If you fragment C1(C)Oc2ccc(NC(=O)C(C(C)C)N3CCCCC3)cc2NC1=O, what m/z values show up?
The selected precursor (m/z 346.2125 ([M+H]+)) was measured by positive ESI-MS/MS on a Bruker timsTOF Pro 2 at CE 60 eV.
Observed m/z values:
strong (>30%): 140.144
medium (5-30%): 84.081 110.097 125.120
weak (<5%): 124.112
